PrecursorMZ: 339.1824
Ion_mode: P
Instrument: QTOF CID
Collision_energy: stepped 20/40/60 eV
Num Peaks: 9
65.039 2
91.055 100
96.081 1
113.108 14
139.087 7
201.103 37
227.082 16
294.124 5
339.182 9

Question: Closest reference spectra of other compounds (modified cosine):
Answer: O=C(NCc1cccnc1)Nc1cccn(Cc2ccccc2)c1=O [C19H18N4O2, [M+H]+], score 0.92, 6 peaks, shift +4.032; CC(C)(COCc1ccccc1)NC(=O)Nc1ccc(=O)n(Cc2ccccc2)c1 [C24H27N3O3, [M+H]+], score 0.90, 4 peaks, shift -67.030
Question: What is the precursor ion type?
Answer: [M+H]+
Question: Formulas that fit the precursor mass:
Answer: C17H27N2O3P (-2.4 ppm), C19H22N4O2 (+2.5 ppm), C11H23F5N4O2 (+3.0 ppm); 38 CHNOPSFCl formulas within 10 ppm
Question: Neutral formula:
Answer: C19H22N4O2
Question: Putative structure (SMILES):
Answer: CN(C)CC#CCNC(=O)Nc1cccn(Cc2ccccc2)c1=O
